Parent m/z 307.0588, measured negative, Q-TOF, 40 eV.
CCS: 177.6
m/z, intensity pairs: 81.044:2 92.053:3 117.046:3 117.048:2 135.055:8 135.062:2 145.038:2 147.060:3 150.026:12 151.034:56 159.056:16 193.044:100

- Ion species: [M-H]-
- What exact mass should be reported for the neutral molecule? 308.0653
- Ion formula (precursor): C14H15N2O2S2-
- What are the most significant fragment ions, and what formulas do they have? 193.044 C9H9N2OS-, 151.034 C7H7N2S-, 150.026 C7H6N2S-
- Assignment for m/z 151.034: C7H7N2S-
- Interpret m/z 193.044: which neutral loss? C5H6OS
- Neutral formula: C14H16N2O2S2
- Sum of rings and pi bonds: 8
- Moieties: amide; thioether; furan; thiazole
- 2D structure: C=CCSCC(=O)Nc1nc(-c2cc(C)oc2C)cs1
